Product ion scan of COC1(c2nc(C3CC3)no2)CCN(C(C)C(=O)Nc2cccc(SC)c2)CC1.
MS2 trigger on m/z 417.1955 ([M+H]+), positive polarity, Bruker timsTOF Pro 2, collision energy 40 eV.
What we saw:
Dominant [30-100%]: m/z 250.155 [C13H20N3O2+]
Intermediate [5-30%]: m/z 206.129 [C11H16N3O+], 163.087 [C9H11N2O+], 140.108 [C8H14NO+], 218.129 [C12H16N3O+], 152.053 [C8H10NS+], 95.061 [C5H7N2+]
Minor [0-5%]: m/z 124.076 [C7H10NO+], 192.113 [C10H14N3O+], 108.081 [C7H10N+]
CCS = 215.6
